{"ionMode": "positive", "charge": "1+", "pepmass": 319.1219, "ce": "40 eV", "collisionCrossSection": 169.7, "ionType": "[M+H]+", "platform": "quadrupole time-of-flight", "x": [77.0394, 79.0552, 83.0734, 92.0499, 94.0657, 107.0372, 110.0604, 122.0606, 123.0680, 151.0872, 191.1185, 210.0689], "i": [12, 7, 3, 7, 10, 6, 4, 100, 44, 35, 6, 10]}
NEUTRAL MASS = 318.1135
PRECURSOR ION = C17H20ClN2O2+
FRAGMENTS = 210.0689 C11H13ClNO+; 191.1185 C11H15N2O+; 151.0872 C8H11N2O+; 122.0606 C7H8NO+; 94.0657 C6H8N+; 92.0499 C6H6N+; 79.0552 C6H7+; 77.0394 C6H5+
DIAGNOSTIC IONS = 77.0394 = phenyl
FORMULA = C17H19ClN2O2
RDBE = 9
GROUPS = methoxy, tertiary amine, benzene ring, pyridine, pyrrolidine, aryl chloride
SMILES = COc1cccc(CN2CCC(Oc3ccccc3Cl)C2)n1
